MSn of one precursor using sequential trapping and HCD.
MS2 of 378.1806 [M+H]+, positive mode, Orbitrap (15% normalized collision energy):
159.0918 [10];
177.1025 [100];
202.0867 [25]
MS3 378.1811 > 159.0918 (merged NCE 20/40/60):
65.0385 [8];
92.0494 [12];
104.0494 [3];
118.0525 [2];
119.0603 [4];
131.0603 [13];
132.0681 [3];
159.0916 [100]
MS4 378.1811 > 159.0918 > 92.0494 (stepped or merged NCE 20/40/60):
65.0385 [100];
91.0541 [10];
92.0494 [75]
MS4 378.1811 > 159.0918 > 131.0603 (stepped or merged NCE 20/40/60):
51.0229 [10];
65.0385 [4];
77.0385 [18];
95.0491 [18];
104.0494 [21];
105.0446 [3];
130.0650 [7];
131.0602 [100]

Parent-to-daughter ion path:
C22H24N3O3+ -(C12H13NO3)-> C10H11N2+ -(C4H5N)-> C6H6N+
C22H24N3O3+ -(C12H13NO3)-> C10H11N2+ -(C2H4)-> C8H7N2+
{"formula": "C22H23N3O3", "smiles": "c1ccc(N2CCCC2=O)c(NC(=O)CCCc2ccc3c(c2)CC(=O)N3)c1"}
